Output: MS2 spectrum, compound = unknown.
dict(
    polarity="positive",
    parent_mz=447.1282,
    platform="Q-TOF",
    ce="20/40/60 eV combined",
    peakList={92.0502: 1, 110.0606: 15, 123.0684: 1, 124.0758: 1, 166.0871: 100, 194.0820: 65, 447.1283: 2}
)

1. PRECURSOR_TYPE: [M+H]+
2. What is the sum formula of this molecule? C22H27BrN2O3
3. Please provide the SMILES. c1cc(C2(C)CCN(C(=O)C(C)(O)Cn3ccc(C)cc3=O)CC2)ccc1Br
